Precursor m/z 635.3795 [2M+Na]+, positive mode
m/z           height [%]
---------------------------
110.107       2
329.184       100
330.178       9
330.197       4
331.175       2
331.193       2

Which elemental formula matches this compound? C17H26N2O3
Inferred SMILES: CC1(C)CC(NC(=O)NC(CO)c2ccccc2)C(C)(C)O1
Which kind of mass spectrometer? Bruker timsTOF Pro 2
Energy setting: 20/40/60 eV combined
Collision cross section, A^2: 264.4
